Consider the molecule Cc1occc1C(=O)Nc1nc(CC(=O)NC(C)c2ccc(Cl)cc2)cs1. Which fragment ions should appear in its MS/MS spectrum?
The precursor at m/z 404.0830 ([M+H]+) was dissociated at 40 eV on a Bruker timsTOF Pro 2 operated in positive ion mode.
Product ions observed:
strong (>30%): 139.0313 [C8H8Cl+] 109.0288 [C6H5O2+]
medium (5-30%): 103.0545 [C8H7+] 221.0380 [C10H9N2O2S+] 249.0325 [C11H9N2O3S+]
weak (<5%): 77.0384 [C6H5+] 266.0595 [C11H12N3O3S+]
